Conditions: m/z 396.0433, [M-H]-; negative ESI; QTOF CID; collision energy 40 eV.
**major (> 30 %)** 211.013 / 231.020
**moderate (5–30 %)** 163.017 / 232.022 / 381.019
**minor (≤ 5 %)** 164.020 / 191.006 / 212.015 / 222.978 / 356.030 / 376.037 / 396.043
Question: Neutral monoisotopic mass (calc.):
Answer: 397.0508
Question: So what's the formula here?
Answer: C17H11F4N3O2S
Question: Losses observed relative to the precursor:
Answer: CH3 (a methyl radical) to 381.019
Question: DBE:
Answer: 12
Question: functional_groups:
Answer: amide, methoxy, benzene ring, trifluoromethyl, aryl fluoride
Question: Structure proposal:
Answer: n1sc(NC(=O)c2ccc(F)cc2C(F)(F)F)nc1-c1ccc(OC)cc1
